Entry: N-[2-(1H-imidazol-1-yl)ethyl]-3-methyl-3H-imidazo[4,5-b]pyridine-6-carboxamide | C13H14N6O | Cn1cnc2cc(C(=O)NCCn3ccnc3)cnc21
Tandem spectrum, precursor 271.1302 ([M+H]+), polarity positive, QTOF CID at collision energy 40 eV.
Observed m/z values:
30-100%: 132.056 [C7H6N3+], 160.052 [C8H6N3O+] | 5-30%: 203.094 [C10H11N4O+]
